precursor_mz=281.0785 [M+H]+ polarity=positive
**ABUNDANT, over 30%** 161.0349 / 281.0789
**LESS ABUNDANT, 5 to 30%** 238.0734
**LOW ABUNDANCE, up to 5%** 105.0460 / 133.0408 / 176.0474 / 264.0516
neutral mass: 280.0709
formula: C13H8N6O2
groups: benzene ring, imidazole
smiles: O=c1[nH]c2cccc(-c3nc(-c4cnccn4)no3)c2[nH]1
name: 4-[3-(pyrazin-2-yl)-1,2,4-oxadiazol-5-yl]-2,3-dihydro-1H-1,3-benzodiazol-2-one
instrument: Bruker timsTOF Pro 2
collision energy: 20 eV
ccs: 230.0
